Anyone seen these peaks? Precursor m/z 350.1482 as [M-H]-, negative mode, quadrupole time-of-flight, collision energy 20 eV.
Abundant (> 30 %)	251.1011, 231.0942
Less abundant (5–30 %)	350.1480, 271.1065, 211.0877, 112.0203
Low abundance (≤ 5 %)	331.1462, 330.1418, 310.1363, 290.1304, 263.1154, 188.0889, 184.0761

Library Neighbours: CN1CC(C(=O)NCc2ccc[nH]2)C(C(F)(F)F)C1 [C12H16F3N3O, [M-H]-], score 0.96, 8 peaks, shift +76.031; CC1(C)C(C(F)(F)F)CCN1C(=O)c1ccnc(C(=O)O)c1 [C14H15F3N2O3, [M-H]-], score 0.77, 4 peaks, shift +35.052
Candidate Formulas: C18H20F3N3O (-1.1 ppm), C11H17F4N9 (+3.3 ppm), C10H21F4N5O4 (+7.1 ppm); 51 CHNOPSFCl formulas within 10 ppm
Formula: C18H20F3N3O
Groups: amide, tertiary amine, benzene ring, pyrrolidine, trifluoromethyl
Smiles: O=C(NCc1ccc[nH]1)C1CN(Cc2ccccc2)CC1C(F)(F)F
